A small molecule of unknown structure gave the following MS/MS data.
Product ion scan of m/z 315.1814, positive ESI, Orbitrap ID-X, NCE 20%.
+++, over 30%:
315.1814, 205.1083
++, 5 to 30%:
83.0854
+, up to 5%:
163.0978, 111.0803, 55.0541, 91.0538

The [M+H]+ assignment implies a neutral mass of 315.1814 - 1.0073 = 314.1741 Da.
16 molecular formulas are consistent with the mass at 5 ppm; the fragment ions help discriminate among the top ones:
C17H22N4O2 -0.5 ppm, 100%
C17H30OS2 +1.0 ppm, 97%
C10H19FN10O +4.4 ppm, 100%
Result: C17H22N4O2 (-0.5 ppm, RDBE 9). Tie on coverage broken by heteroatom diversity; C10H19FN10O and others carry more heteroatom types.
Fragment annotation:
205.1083 C10H13N4O+, loss of C7H10O
163.0978 C8H11N4+, loss of C9H12O2
83.0854 C6H11+, loss of C11H12N4O2
Compound: N-[4,6-DIMETHYL-3-(5-METHYL-1,2,4-OXADIAZOL-3-YL)PYRIDIN-2-YL]CYCLOHEXANECARBOXAMIDE. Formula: C17H22N4O2. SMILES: Cc1cc(C)c(-c2noc(C)n2)c(NC(=O)C2CCCCC2)n1.
